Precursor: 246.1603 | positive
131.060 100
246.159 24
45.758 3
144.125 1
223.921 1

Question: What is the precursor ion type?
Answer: [M+H]+
Question: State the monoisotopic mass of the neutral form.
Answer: 245.1528
Question: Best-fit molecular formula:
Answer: C14H19N3O
Question: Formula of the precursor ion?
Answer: C14H20N3O+
Question: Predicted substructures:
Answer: amide, aniline nitrogen, nitrile, benzene ring
Question: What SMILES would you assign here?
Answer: CCC(C)(C)NC(=O)CNc1ccc(C#N)cc1
Question: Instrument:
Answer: Bruker timsTOF Pro 2
Question: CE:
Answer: 20 eV
